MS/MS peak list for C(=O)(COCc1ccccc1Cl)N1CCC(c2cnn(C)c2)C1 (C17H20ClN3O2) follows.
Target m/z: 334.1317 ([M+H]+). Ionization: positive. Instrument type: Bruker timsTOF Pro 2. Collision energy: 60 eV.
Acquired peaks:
89.0393 17 C7H5+
99.0002 10
125.0158 100 C7H6Cl+
